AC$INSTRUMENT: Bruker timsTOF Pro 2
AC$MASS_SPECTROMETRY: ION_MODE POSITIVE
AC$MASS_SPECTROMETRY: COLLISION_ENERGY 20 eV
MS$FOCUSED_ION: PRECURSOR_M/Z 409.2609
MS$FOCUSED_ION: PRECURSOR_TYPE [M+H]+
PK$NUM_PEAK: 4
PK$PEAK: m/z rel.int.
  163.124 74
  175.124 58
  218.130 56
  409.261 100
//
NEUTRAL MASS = 408.2525
FORMULA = C24H32N4O2
FRAGMENTS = 218.130 C12H16N3O+; 175.124 C11H15N2+; 163.124 C10H15N2+
SMILES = c1ccccc1CCC1CN(C(=O)NCc2ccc(C)nc2N2CCCC2)CCO1
